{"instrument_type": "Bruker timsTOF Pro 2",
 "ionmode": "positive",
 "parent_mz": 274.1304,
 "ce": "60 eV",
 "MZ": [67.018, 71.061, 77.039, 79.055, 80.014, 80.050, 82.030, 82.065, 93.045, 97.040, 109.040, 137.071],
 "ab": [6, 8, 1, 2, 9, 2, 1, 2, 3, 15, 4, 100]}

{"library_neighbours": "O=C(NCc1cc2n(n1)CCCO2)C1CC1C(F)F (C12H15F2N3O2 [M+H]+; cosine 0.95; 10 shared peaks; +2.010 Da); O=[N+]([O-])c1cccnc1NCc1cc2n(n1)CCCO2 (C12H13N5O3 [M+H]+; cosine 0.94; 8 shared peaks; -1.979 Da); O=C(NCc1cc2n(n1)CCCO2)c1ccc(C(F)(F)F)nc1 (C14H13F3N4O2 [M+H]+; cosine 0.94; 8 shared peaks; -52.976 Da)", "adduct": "[M+H]+", "candidate_formulas": "C7H21Cl2N7 (-1.6 ppm), C13H15N5O2 (+2.0 ppm), C7H17F2N5O4 (-6.4 ppm), C10H21F2NO3S (+7.7 ppm); 17 CHNOPSFCl formulas within 10 ppm", "formula": "C13H15N5O2", "fragments": "137.071 C7H9N2O+, 109.040 C5H5N2O+, 97.040 C4H5N2O+, 80.014 C4H2NO+", "smiles": "Cc1nccnc1C(=O)NCc1cc2n(n1)CCCO2"}
